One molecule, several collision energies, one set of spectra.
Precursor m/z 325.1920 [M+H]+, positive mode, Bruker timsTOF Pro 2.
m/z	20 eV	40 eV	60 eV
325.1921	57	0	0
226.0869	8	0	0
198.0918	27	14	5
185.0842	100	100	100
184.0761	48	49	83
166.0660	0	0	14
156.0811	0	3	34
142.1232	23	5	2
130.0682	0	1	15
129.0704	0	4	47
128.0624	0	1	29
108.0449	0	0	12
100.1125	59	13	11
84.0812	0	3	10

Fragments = 198.0918 C13H12NO+, 185.0842 C12H11NO+, 184.0761 C12H10NO+, 166.0660 C12H8N+, 156.0811 C11H10N+, 142.1232 C8H16NO+, 108.0449 C6H6NO+, 100.1125 C6H14N+
Formula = C20H24N2O2
Smiles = C1(C)CCN(C(=O)COc2ccc(Nc3ccccc3)cc2)CC1
